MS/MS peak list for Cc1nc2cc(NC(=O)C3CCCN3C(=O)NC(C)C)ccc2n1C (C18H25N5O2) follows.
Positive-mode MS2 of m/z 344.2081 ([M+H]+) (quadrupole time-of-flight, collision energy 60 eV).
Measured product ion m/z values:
m/z 70.065 intensidad 31 [C4H8N+],
m/z 121.077 intensidad 4 [C7H9N2+],
m/z 145.077 intensidad 5 [C9H9N2+],
m/z 146.074 intensidad 10,
m/z 147.080 intensidad 60,
m/z 160.088 intensidad 2 [C9H10N3+],
m/z 161.096 intensidad 5,
m/z 162.103 intensidad 100 [C9H12N3+],
m/z 173.059 intensidad 3,
m/z 188.082 intensidad 17 [C10H10N3O+],
m/z 190.098 intensidad 10 [C10H12N3O+]
Collision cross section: 194.0
